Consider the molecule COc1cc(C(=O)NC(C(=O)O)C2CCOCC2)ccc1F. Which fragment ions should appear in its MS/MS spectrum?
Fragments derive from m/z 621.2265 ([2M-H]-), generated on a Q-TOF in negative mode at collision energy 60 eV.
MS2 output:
110.017 ... 11% <C6H3FO->, 125.041 ... 37% <C7H6FO->, 140.028 ... 2% <C7H5FO2->, 168.046 ... 22%, 266.120 ... 100% <C14H17FNO3->
